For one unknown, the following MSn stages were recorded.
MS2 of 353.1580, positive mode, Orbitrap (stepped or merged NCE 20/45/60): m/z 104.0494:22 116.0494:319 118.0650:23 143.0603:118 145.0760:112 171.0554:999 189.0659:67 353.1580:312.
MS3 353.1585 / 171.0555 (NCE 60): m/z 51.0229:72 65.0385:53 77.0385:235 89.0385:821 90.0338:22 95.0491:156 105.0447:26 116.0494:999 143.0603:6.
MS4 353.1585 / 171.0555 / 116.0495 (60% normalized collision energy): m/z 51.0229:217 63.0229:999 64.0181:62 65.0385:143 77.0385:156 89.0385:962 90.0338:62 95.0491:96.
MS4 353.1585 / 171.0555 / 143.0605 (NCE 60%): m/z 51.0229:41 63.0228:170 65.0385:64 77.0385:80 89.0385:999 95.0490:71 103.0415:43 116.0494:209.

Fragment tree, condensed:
C17H20F3N4O+, minus C7H13F3N2 gives C10H7N2O+, minus C2HNO gives C8H6N+
C17H20F3N4O+, minus C7H13F3N2 gives C10H7N2O+, minus CO gives C9H7N2+
Adduct	[M+H]+
Formula	C17H19F3N4O
Smiles	O=C(NCC1CCN(CC(F)(F)F)C1)c1cncn1-c1ccccc1
